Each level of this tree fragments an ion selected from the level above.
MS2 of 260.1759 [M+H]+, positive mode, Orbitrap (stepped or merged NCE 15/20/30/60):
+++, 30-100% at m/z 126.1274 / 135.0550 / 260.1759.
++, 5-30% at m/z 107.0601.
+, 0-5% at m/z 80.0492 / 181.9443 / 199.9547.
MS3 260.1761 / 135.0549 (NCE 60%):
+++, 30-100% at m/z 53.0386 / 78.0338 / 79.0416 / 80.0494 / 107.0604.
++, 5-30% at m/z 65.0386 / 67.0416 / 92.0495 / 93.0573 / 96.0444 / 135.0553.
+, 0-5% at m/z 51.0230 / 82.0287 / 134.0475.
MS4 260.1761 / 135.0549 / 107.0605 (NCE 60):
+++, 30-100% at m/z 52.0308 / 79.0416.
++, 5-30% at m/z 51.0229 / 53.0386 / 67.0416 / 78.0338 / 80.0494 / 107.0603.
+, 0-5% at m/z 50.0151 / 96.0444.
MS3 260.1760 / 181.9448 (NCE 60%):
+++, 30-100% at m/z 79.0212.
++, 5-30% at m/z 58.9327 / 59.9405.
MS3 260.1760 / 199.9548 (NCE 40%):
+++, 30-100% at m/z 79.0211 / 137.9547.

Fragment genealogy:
C15H22N3O+, minus C8H15N gives C7H7N2O+, minus CO gives C6H7N2+
Question: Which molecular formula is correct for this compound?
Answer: C15H21N3O
Question: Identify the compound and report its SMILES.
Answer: C(=O)(Nc1cnccc1C)N1CCC2(CCCC2)C1
